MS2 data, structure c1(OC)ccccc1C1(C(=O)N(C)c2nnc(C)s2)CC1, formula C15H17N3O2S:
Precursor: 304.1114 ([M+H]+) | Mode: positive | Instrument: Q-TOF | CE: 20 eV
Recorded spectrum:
m/z & intensità [%] \\
147.0810 & 100 \\
175.0757 & 22 \\
91.0548 & 12 \\
304.1119 & 7 \\
119.0860 & 5 \\
Ion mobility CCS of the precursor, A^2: 167.6
